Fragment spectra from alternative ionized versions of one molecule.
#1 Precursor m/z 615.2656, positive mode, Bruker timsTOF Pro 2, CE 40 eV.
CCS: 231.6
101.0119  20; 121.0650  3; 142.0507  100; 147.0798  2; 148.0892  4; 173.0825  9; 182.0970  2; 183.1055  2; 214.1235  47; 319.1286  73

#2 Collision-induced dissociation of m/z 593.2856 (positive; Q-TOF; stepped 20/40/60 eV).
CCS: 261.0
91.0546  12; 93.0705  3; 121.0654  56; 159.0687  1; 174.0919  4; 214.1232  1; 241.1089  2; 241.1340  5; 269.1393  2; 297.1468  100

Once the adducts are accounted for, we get 296.1382 from 615.2656 as [2M+Na]+, 296.1392 from 593.2856 as [2M+H]+.
Best-fit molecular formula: C15H16N6O. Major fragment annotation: from the [2M+Na]+ precursor, 319.1286 C15H16N6NaO+. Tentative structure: COc1ccccc1CN(c1ccc2nnnn2n1)C1CC1.
